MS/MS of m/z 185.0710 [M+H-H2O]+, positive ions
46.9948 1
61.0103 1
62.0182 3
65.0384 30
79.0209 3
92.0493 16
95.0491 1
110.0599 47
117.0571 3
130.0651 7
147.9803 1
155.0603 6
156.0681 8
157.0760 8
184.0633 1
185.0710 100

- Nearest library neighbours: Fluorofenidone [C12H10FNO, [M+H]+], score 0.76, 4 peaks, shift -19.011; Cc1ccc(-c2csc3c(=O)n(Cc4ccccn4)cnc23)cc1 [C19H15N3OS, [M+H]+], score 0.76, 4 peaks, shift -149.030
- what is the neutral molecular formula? C11H10N2O2
- Annotate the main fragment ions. 157.0760 C10H9N2+, 156.0681 C10H8N2+, 110.0599 C6H8NO+, 92.0493 C6H6N+, 65.0384 C5H5+
- Observed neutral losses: CO (carbon monoxide) to 157.0760
- Enter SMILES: n1ccccc1Cn1cccc1C(=O)O
- Instrument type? Orbitrap ID-X, MSn scans merged into one pseudo-MS2
- Which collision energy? stepped or merged NCE 20/40/45/60
